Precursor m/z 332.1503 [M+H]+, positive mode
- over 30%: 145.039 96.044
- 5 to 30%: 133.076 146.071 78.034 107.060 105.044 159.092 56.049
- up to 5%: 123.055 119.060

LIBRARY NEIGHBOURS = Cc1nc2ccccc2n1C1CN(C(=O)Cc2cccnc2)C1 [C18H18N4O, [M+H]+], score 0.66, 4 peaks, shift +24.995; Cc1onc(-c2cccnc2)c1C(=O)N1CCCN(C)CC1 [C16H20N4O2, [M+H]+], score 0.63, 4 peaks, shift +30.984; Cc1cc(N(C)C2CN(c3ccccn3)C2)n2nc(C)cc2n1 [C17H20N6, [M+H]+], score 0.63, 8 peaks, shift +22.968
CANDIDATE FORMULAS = C13H24F3NO3S (+0.4 ppm), C11H18F5N5O (-0.4 ppm), C19H17N5O (-0.9 ppm), C9H23F2N7S2 (+1.8 ppm), C9H23FN5O5P (+2.8 ppm); 21 CHNOPSFCl formulas within 5 ppm
FORMULA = C19H17N5O
FRAGMENTS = 159.092 C10H11N2+, 146.071 C8H8N3+, 145.039 C8H5N2O+, 133.076 C8H9N2+, 56.049 C3H6N+
RDBE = 14
GROUPS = benzene ring; pyridine; imidazole; pyrimidine
SMILES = Cc1nc2ccccc2n1C1CN(c2cc(=O)n3ccccc3n2)C1
INSTRUMENT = Orbitrap ID-X
COLLISION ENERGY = NCE 60%
